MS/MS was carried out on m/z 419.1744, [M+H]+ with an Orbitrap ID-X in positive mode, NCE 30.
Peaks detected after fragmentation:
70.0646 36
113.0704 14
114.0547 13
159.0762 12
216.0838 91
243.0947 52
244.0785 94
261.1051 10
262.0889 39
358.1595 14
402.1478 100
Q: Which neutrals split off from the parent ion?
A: H3N (ammonia) to 402.1478
Q: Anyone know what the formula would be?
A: C20H26N4O4S
Q: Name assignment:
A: (2R)-5-(carbamoylamino)-2-(2-{2-[4-(propan-2-yl)phenyl]-1,3-thiazol-4-yl}acetamido)pentanoic acid
Q: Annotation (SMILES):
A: CC(C)c1ccc(-c2nc(CC(=O)NC(CCCNC(N)=O)C(=O)O)cs2)cc1
